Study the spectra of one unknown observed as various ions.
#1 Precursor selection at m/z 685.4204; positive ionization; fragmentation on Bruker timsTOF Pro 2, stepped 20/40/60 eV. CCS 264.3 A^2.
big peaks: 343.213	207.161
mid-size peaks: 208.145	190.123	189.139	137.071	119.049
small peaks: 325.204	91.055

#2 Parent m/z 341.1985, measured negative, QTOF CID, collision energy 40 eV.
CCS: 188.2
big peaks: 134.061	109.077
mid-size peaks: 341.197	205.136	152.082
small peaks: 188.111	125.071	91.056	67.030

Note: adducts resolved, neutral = 342.2066 from 685.4204 as [2M+H]+; 342.2058 from 341.1985 as [M-H]-.
Give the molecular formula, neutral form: C19H26N4O2
Key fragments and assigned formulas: from the [M-H]- precursor, 205.136 C12H17N2O-, 152.082 C7H10N3O-, 134.061 C8H8NO-, 125.071 C6H9N2O-, 109.077 C6H9N2-
Elucidated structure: CCCn1cc(C(=O)NC(C)C(C)NC(=O)c2ccccc2C)cn1
Compound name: 2-methyl-N-{3-[(1-propyl-1H-pyrazol-4-yl)formamido]butan-2-yl}benzamide
